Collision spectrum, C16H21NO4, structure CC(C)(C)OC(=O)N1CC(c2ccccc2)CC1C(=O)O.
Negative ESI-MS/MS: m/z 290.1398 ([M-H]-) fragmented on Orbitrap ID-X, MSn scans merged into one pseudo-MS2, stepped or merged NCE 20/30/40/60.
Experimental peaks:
peak_mz, RelativeIntensity (%)
40.0191, 52
41.9984, 50
57.0344, 83
68.0141, 90
73.0657, 84
112.0040, 60
142.0662, 58
144.0818, 39
172.0767, 89
173.0606, 43
190.0870, 100
290.1400, 50
